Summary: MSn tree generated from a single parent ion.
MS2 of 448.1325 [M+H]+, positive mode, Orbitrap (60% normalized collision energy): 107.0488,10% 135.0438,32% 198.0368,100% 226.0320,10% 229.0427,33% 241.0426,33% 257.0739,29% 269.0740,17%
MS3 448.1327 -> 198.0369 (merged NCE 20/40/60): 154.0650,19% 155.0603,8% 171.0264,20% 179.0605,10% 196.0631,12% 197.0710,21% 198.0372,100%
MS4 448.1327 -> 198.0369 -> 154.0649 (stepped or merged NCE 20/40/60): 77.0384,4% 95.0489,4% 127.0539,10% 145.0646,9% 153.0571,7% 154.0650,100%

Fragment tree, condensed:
C24H22N3O4S+ -(C12H14N2O4)-> C12H8NS+ -(CS)-> C11H8N+
1. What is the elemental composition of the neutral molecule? C24H21N3O4S
2. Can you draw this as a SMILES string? CCN1C(=O)c2cccnc2Sc2cc(CNC(=O)C3COc4ccccc4O3)ccc21
